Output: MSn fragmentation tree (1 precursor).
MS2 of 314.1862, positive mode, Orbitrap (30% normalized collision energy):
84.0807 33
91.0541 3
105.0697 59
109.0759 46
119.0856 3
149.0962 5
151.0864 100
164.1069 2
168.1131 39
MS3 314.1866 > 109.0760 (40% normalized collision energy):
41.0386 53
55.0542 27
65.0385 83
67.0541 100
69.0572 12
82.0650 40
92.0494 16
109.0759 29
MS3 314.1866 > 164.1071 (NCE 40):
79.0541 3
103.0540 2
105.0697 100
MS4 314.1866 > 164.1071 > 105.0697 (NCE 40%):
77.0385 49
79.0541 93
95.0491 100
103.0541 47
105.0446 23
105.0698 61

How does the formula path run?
C18H24N3O2+ -(C12H15NO2)-> C6H9N2+
C18H24N3O2+ -(C8H10N2O)-> C10H14NO+ -(C2H5NO)-> C8H9+
Give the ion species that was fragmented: [M+H]+
Formula: C18H23N3O2
Give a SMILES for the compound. O=C(CC(C)c1ccccc1)NC1(c2noc(C)n2)CCCC1
